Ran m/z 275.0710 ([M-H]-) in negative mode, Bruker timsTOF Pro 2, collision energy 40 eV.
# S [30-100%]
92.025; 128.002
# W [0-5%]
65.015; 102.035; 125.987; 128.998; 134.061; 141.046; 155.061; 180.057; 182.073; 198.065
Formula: C13H13ClN4O
Smiles: c1ccc(C(=O)NC)cc1CNc1ncncc1Cl
